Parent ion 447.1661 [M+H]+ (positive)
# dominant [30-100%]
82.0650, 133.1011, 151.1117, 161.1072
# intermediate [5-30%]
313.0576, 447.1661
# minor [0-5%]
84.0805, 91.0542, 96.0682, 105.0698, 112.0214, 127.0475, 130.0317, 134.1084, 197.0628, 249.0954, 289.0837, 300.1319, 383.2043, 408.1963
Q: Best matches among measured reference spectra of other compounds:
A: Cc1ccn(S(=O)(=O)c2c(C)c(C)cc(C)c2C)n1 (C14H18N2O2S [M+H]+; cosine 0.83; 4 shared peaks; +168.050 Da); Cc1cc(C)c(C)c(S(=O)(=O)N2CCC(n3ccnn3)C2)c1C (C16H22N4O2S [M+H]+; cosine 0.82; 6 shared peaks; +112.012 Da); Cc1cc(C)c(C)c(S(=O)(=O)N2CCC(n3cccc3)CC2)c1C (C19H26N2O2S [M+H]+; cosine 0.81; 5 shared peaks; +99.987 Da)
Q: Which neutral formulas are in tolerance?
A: C17H27F5N4S2 (-2.0 ppm), C19H37Cl2O3PS (+2.3 ppm), C19H25F3N4O3S (-2.5 ppm), C16H29ClF2N4O4S (+5.0 ppm); 117 CHNOPSFCl formulas within 5 ppm
Q: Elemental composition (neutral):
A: C19H25F3N4O3S
Q: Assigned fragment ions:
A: 313.0576 C9H12F3N4O3S+; 133.1011 C10H13+; 82.0650 C5H8N+
Q: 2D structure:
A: Cc1cc(C)c(C)c(S(=O)(=O)N2CCC(n3nc(C(F)(F)F)n(C)c3=O)CC2)c1C
Q: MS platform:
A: Orbitrap ID-X
Q: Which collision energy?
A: NCE 30
